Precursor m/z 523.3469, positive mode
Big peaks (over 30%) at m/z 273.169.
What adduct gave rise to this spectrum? [2M+Na]+. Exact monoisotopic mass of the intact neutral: 250.1794. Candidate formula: C13H22N4O. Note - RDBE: 5. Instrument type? Bruker timsTOF Pro 2. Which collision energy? 20 eV. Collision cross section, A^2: 220.4.
